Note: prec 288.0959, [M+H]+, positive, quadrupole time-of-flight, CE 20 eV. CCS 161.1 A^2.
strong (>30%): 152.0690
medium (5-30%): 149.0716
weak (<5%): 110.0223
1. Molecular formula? C12H12F3N3O2
2. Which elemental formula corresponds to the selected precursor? C12H13F3N3O2+
3. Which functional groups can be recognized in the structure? tertiary amine; furan; trifluoromethyl
4. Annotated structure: FC(F)(F)CN(Cc1nc(-c2ccco2)no1)C1CC1
